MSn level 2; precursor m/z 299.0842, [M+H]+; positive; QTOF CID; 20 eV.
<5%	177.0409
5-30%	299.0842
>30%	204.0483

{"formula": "C16H14N2O2S", "fragments": "204.0483 C11H10NOS+", "groups": "methoxy; benzene ring; pyridine; thiazole", "name": "2-{[2-(4-methoxyphenyl)-1,3-thiazol-4-yl]methoxy}pyridine", "smiles": "COc1ccc(-c2nc(COc3ccccn3)cs2)cc1"}
